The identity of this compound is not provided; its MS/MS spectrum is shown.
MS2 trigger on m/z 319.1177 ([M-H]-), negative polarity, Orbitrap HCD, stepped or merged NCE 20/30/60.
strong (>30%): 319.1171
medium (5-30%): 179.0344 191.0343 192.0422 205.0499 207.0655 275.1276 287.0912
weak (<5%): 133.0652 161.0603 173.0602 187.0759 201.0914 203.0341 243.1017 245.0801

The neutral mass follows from [M-H]- as 319.1177 + 1.0073 = 320.1250 Da.
How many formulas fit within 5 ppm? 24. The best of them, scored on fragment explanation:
C15H22F2O3S -2.5 ppm, 87%
C17H20O6 -3.2 ppm, 98%
C8H22FN4O6P -3.5 ppm, 98%
Coverage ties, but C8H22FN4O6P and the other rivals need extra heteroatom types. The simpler C17H20O6 is right (-3.2 ppm; RDBE 8).
Peak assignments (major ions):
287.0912 C16H15O5-, loss of methanol (CH4O)
275.1276 C16H19O4-, loss of carbon dioxide (CO2)
207.0655 C11H11O4-, loss of C6H8O2
205.0499 C11H9O4-, loss of C6H10O2
192.0422 C10H8O4-, loss of C7H11O2
191.0343 C10H7O4-, loss of C7H12O2
179.0344 C9H7O4-, loss of C8H12O2
Identified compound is mycophenolic acid; C17H20O6; OC(=O)CCC(C)=CCc1c(O)c2c(c(C)c1OC)COC2=O
Biosynthetic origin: Polyketides / Cyclic polyketides / Phthalide derivatives
